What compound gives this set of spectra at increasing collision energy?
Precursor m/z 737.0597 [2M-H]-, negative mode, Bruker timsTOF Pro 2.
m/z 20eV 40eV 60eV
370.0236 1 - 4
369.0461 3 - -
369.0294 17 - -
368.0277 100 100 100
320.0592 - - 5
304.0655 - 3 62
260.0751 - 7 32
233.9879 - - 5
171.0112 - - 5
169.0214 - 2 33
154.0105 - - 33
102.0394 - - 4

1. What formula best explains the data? C15H15NO6S2
2. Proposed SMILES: CS(=O)(=O)c1ccc(S(=O)(=O)NCc2ccc(C(=O)O)cc2)cc1
3. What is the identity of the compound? 4-[(4-methanesulfonylbenzenesulfonamido)methyl]benzoic acid
